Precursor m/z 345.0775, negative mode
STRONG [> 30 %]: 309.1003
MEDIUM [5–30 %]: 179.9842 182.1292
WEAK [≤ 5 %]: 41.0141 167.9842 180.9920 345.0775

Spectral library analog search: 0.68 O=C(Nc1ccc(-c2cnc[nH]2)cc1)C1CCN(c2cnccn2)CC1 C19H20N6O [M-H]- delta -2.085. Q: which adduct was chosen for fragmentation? [M+Cl]-. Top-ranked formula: C11H17F3N4OS. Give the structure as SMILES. CC1(C)CN(CCNc2nc(C(F)(F)F)ns2)CCO1. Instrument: Orbitrap ID-X. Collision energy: merged NCE 15/20/60.
